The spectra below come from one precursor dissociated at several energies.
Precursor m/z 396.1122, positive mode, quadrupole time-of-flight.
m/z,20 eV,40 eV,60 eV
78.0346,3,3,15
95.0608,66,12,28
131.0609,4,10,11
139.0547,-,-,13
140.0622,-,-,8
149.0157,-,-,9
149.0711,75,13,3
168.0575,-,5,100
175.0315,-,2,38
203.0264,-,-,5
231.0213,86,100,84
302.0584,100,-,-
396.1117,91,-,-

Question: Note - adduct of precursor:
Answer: [M+H]+
Question: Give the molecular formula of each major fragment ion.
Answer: 302.0584 C16H13ClNO3+; 231.0213 C13H8ClO2+; 175.0315 C11H8Cl+; 149.0711 C8H9N2O+; 139.0547 C11H7+; 131.0609 C8H7N2+; 95.0608 C5H7N2+; 78.0346 C5H4N+
Question: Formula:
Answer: C21H18ClN3O3
Question: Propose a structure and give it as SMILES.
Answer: O=C(CCNC(=O)c1ccc(Oc2cccc(Cl)c2)cc1)Nc1ccccn1
